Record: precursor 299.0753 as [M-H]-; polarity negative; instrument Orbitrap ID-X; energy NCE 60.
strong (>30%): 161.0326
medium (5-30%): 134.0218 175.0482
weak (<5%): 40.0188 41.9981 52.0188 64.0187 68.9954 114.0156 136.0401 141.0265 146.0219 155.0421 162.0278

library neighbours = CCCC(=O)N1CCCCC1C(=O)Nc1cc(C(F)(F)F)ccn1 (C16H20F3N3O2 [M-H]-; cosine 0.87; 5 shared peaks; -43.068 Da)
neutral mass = 300.0834
formula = C12H11F3N4O2
fragments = 175.0482 C7H6F3N2-; 161.0326 C6H4F3N2-; 155.0421 C7H5F2N2-
groups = amide, nitrile, pyridine, trifluoromethyl
smiles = CN(CCC#N)C(=O)C(=O)Nc1cc(C(F)(F)F)ccn1
